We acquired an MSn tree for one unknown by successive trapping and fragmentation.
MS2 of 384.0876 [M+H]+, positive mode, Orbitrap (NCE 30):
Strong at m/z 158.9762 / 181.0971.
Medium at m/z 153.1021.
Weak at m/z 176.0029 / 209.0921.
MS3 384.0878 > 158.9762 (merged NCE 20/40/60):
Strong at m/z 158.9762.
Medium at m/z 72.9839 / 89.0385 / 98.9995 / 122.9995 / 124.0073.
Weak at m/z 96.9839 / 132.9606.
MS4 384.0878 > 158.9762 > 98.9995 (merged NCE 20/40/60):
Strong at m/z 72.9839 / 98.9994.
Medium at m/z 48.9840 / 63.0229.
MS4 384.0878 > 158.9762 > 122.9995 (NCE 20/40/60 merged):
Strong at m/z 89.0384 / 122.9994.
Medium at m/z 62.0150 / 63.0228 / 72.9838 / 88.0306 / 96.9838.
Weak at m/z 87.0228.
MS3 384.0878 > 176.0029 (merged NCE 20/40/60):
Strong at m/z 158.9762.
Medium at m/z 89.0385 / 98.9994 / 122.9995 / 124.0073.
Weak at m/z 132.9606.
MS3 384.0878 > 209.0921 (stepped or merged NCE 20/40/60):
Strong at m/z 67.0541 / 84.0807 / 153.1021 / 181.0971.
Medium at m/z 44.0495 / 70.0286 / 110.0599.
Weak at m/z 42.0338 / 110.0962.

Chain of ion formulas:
C17H20Cl2N3O3+ -(C10H15N3O3)-> C7H5Cl2+ -(C2HCl)-> C5H4Cl+
C17H20Cl2N3O3+ -(C10H15N3O3)-> C7H5Cl2+ -(ClH)-> C7H4Cl+
C17H20Cl2N3O3+ -(C10H12N2O3)-> C7H8Cl2N+
C17H20Cl2N3O3+ -(C7H7Cl2N)-> C10H13N2O3+
Formula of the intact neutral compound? C17H19Cl2N3O3. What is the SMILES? CC(C(=O)NCc1ccc(Cl)cc1Cl)N1C(=O)NC2(CCCC2)C1=O.
